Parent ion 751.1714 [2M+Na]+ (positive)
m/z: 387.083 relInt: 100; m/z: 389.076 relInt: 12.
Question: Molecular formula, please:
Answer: C17H20N2O3S2
Question: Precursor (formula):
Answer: C34H40N4NaO6S4+
Question: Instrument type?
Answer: Bruker timsTOF Pro 2
Question: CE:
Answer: 60 eV
Question: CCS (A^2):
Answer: 260.4
